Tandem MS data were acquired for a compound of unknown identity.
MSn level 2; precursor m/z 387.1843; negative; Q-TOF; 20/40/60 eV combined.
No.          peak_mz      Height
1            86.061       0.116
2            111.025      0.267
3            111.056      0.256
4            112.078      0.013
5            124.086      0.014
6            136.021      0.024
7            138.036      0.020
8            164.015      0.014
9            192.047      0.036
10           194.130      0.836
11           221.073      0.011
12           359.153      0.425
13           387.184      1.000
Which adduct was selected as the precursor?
[M-H]-
Proposed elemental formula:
C20H25FN4O3
Resolved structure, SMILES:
C1(c2noc(C(C)C)n2)CCN(C(=O)NC2CCOc3ccc(F)cc32)CC1
